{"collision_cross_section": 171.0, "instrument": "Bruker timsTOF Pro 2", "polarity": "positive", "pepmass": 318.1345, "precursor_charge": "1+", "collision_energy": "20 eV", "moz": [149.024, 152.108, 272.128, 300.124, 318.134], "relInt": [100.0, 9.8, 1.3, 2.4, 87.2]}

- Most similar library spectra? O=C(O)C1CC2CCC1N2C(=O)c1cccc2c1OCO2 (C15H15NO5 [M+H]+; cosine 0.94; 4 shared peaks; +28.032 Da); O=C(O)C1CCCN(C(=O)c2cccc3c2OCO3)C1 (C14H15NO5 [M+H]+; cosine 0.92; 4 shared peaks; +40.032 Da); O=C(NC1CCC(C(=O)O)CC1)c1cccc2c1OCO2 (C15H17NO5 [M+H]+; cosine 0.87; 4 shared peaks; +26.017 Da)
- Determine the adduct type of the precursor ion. [M+H]+
- What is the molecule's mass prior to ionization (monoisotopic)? 317.1263
- Formulas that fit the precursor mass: C11H25Cl2N3O3 (-0.2 ppm), C17H19NO5 (+2.8 ppm), C15H21F2NO2S (+3.5 ppm); 40 CHNOPSFCl formulas within 10 ppm
- Molecular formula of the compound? C17H19NO5
- Give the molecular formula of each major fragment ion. 152.108 C9H14NO+; 149.024 C8H5O3+
- Which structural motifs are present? carboxylic acid, amide, benzene ring, piperidine
- Structure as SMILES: O=C(O)C1CCN(C(=O)c2cccc3c2OCO3)C2CCCC12
